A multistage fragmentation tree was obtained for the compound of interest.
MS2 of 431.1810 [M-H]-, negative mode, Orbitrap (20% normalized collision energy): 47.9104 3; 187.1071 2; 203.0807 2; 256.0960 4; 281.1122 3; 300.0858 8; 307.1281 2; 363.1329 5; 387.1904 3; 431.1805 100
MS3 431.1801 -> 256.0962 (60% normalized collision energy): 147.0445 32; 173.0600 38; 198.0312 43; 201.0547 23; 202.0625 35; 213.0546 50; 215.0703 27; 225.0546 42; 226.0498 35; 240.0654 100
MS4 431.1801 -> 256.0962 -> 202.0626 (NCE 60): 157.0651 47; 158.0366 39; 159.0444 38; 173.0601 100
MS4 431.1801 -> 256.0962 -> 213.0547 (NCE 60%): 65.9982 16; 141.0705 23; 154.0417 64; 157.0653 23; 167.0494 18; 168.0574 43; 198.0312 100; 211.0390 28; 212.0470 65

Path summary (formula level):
C22H27N2O7- -(C7H13NO4)-> C15H14NO3- -(C3H4N)-> C12H10O3-
C22H27N2O7- -(C7H13NO4)-> C15H14NO3- -(C2H5N)-> C13H9O3-
Molecular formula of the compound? C22H28N2O7
Structure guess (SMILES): c1cc2c(C)c(CCC(=O)NCC(=O)NC(CC(C)C)C(=O)O)c(=O)oc2c(C)c1O
Putative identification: EiM07-28458
